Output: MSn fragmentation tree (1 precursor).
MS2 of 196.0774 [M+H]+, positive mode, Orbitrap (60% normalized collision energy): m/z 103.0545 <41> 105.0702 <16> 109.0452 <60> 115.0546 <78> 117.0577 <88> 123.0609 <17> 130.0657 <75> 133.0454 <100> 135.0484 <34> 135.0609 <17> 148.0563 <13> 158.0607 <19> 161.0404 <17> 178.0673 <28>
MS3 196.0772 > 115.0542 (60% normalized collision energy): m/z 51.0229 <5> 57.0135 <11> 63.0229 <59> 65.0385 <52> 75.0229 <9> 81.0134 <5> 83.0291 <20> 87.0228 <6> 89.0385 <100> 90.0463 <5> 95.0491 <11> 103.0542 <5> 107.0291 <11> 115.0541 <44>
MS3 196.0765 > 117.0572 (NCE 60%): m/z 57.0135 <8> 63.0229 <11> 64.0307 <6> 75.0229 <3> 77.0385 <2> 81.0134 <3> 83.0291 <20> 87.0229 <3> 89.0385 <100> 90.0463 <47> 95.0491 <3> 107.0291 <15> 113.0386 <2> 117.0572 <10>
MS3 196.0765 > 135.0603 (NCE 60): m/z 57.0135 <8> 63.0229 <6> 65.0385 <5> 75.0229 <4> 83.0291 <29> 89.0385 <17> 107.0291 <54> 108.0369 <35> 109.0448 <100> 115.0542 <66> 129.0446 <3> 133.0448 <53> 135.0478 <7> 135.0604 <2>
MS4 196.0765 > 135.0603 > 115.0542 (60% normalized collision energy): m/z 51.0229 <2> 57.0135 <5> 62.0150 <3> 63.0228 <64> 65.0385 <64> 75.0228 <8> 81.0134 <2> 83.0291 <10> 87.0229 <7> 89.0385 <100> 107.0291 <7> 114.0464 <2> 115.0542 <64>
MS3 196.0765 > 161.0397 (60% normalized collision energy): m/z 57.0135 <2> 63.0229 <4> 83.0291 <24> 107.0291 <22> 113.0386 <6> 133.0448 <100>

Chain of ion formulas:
C10H11FNO2+ -(CH4FNO2)-> C9H7+
C10H11FNO2+ -(C2H4FO2)-> C8H7N+
C10H11FNO2+ -(CH3NO2)-> C9H8F+ -(FH)-> C9H7+
C10H11FNO2+ -(H5NO)-> C10H6FO+
formula: C10H10FNO2
smiles: O=C(O)c1ccc(F)c2c1CNCC2
